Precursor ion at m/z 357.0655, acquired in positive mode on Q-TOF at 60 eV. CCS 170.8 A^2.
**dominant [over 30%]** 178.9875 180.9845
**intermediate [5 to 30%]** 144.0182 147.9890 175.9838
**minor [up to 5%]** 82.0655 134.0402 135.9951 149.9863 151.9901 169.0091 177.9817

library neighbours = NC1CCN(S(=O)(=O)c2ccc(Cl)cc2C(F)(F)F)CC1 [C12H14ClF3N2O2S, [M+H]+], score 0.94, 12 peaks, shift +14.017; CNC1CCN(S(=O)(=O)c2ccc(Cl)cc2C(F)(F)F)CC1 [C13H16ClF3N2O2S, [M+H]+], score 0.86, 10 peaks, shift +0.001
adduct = [M+H]+
candidate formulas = C10H19F3O6S2 (+2.0 ppm), C13H16ClF3N2O2S (+2.6 ppm), C17H13FN4S2 (+4.7 ppm), C10H20ClF2O7P (-5.9 ppm), C15H15Cl2FN4O (-6.9 ppm); 142 CHNOPSFCl formulas within 10 ppm
formula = C13H16ClF3N2O2S
fragments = 178.9875 C7H3ClF3+, 144.0182 C7H3F3+, 82.0655 C5H8N+
rdbe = 5
smiles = CNC1CCCN(S(=O)(=O)c2ccc(Cl)cc2C(F)(F)F)C1
